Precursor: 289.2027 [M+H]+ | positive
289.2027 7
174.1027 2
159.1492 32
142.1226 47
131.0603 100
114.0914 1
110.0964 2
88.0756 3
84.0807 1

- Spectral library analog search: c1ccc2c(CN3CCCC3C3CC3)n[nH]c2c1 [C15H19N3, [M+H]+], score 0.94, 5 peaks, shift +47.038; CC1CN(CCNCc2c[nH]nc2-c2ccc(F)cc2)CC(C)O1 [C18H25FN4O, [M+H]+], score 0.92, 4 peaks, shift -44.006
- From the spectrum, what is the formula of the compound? C16H24N4O
- Assign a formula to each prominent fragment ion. 159.1492 C8H19N2O+, 142.1226 C8H16NO+, 131.0603 C8H7N2+
- Structure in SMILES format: COCCN1CCC(NCc2ccc3nc[nH]c3c2)CC1
- Which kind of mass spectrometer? Orbitrap ID-X
- Which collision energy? NCE 30%
